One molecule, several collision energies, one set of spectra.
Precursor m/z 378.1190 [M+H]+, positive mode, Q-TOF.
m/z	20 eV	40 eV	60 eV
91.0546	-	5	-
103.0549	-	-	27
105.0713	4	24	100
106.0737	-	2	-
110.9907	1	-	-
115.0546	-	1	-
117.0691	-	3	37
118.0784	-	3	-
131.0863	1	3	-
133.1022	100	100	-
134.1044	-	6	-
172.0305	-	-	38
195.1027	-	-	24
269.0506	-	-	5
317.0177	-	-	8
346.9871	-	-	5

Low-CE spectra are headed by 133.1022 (C10H13+); high-CE spectra are headed by 105.0713 (C8H9+).
{"formula": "C19H23NO3S2", "smiles": "CC(C)c1ccc(CN(C(=O)c2cccs2)C2CCS(=O)(=O)C2)cc1"}
